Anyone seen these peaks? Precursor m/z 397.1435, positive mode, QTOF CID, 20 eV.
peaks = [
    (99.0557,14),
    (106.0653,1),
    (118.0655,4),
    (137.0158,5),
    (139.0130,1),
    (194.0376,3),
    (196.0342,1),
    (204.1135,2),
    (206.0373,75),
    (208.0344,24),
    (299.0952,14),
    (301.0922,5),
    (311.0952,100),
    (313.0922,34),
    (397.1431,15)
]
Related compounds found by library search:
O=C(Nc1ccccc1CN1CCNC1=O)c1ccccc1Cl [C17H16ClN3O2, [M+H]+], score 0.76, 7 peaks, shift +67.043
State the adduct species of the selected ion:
[M+H]+
Possible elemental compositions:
C21H23F3O2S (-2.2 ppm), C21H21ClN4O2 (+2.3 ppm), C13H26Cl2N8S (-4.0 ppm), C13H22F2N6O4S (-7.3 ppm), C13H20ClF3N8O (-9.7 ppm); 157 CHNOPSFCl formulas within 10 ppm
Formula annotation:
C21H21ClN4O2
Ring/double-bond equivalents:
13
SMILES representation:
C1CN(Cc2ccccc2NCc2nc(C)c(-c3ccc(Cl)cc3)o2)C(=O)N1
